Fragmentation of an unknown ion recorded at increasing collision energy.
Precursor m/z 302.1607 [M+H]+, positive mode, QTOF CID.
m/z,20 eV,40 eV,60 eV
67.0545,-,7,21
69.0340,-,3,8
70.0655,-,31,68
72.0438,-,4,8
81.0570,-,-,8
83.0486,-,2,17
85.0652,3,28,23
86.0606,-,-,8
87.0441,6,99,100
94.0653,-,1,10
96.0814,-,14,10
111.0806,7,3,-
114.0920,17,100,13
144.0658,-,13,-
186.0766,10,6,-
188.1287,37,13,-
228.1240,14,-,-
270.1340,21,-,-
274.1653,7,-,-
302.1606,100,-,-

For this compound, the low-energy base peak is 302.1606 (C14H24NO6+) and the high-energy base peak is 87.0441 (C4H7O2+).
{"formula": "C14H23NO6", "smiles": "O=C(CCN(CC1CCCO1)C(=O)C1COCCO1)OC"}
